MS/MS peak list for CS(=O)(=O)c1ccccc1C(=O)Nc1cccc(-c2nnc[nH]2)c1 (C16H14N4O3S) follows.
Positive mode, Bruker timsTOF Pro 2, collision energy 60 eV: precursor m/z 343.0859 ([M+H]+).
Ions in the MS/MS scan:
76.0319|122
77.0393|55
80.0266|137
81.0345|297
91.0554|132
92.0265|210
93.0338|34
96.0041|38
97.0112|87
104.0263|457
107.0499|58
109.0116|94
109.0291|186
110.0362|116
120.0213|125
121.0287|125
125.0066|43
151.9933|501
183.0115|1000
187.0619|44
CCS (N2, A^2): 171.8
